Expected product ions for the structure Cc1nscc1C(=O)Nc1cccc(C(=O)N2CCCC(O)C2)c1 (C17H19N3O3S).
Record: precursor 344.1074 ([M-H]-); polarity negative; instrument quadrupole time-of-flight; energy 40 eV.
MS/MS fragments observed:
98.007 100 C4H4NS-
175.051 47 C9H7N2O2-
227.083 38 C13H11N2O2-
344.109 30 C17H18N3O3S-
199.088 30 C12H11N2O-
118.030 23 C7H4NO-
146.025 14 C8H4NO2-
245.095 11 C13H13N2O3-
201.103 11 C12H13N2O-
215.082 10 C12H11N2O2-
219.115 9 C12H15N2O2-
217.099 7 C12H13N2O2-
120.045 7 C7H6NO-
199.051 6 C11H7N2O2-
149.072 5 C8H9N2O-
187.087 5 C11H11N2O-
174.042 5 C9H6N2O2-
126.055 5 C6H8NO2-
243.114 5
162.019 4
